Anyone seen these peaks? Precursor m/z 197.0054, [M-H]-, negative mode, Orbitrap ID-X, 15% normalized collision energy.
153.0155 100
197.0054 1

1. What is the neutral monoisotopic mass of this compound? 198.0129
2. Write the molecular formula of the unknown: C9H4F2O3
3. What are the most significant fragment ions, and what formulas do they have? 153.0155 C8H3F2O-
4. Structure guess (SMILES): c12c(F)cc(F)cc1occ2C(=O)O
5. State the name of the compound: 4,6-difluoro-1-benzofuran-3-carboxylic acid
